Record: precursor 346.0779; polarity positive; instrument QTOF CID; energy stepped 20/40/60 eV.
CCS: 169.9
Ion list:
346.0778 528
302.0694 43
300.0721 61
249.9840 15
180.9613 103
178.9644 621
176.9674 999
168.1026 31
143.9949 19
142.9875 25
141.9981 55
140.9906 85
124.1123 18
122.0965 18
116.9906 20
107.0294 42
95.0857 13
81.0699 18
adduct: [M+H]+
formula: C16H18Cl2FNO2
rdbe: 7
groups: carboxylic acid; tertiary amine; benzene ring; pyrrolidine; aryl fluoride; aryl chloride
smiles: O=C(O)C1CC2CCCCC2N1Cc1ccc(F)c(Cl)c1Cl
